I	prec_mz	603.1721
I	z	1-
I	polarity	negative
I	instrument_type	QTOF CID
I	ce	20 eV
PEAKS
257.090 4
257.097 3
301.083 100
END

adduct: [2M-H]-
formula: C15H14N2O5
